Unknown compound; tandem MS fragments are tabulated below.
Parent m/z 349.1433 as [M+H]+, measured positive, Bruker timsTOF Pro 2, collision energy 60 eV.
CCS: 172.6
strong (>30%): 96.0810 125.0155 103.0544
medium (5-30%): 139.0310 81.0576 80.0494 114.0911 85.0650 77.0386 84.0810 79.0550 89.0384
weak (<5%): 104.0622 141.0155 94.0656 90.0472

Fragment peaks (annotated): 139.0310 C8H8Cl+, 125.0155 C7H6Cl+, 114.0911 C6H12NO+, 103.0544 C8H7+, 96.0810 C6H10N+, 85.0650 C5H9O+, 81.0576 C5H7N+, 80.0494 C5H6N+. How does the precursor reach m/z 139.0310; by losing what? C9H14N4O2. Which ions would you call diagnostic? 125.0155 = chlorobenzyl, 84.0810 = tetrahydropyridinium (piperidine type), 77.0386 = phenyl. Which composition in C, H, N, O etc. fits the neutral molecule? C17H21ClN4O2. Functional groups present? amide; alcohol; benzene ring; piperidine; aryl chloride. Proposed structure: OC1(Cn2ccnn2)CCCN(C(=O)CCc2ccc(Cl)cc2)C1. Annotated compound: 3-(4-chlorophenyl)-1-{3-hydroxy-3-[(1H-1,2,3-triazol-1-yl)methyl]piperidin-1-yl}propan-1-one.
